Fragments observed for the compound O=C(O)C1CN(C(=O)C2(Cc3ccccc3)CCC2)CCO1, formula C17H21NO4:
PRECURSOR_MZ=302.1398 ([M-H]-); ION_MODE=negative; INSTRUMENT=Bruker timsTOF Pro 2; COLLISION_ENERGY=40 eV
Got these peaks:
- big peaks (above 30% of base peak): 171.0811 [C12H11O-]	189.0928 [C12H13O2-]
- mid-size peaks (5-30%): 117.0702 [C9H9-]	156.0596 [C11H8O-]	204.1021 [C12H14NO2-]	230.1181 [C14H16NO2-]	232.1339 [C14H18NO2-]
Ion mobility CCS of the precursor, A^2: 171.8
